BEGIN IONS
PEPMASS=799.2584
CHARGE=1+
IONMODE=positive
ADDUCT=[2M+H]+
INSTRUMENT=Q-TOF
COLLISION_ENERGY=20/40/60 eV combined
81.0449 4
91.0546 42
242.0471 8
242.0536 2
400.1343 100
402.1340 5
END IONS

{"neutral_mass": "399.1253", "formula": "C20H21N3O4S", "fragments": "91.0546 C7H7+, 81.0449 C4H5N2+", "smiles": "S(=O)(=O)(c1cccc(C(=O)OC)c1)N(C)Cc1cnn(Cc2ccccc2)c1"}
